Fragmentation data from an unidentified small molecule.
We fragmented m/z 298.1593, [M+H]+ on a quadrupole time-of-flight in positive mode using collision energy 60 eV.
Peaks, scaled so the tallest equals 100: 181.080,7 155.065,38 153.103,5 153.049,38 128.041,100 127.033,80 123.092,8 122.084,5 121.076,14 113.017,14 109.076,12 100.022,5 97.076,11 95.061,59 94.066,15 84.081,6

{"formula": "C14H23N3O2S", "smiles": "COCCn1c(SC(C)C(=O)NC2CC2)nc(C)c1C"}
